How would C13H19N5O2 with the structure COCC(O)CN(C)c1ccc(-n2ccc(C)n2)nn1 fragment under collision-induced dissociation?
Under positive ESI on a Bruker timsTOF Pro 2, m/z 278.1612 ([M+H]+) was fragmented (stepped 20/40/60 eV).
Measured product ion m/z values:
93.0449 | 0.192; 95.0605 | 0.057; 119.0586 | 0.080; 120.0575 | 0.065; 132.0617 | 0.087; 133.0700 | 0.067; 134.0718 | 0.055; 146.0718 | 0.083; 174.0963 | 0.067; 175.0979 | 0.072;
202.1093 | 0.410; 214.1091 | 0.151; 228.1244 | 0.173; 246.1355 | 0.565; 260.1509 | 0.240; 278.1614 | 1.000
CCS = 164.4
